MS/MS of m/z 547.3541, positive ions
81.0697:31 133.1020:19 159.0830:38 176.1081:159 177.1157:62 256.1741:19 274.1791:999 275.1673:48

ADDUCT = [2M+H]+
NEUTRAL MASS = 273.1729
FORMULA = C17H23NO2
FRAGMENTS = 177.1157 C11H15NO+, 176.1081 C11H14NO+, 159.0830 C11H11O+, 81.0697 C6H9+
SMILES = O=C(NC1CCC(O)CC1)c1ccc2c(c1)CCCC2
INSTRUMENT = Bruker timsTOF Pro 2
COLLISION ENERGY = 40 eV
CCS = 249.0
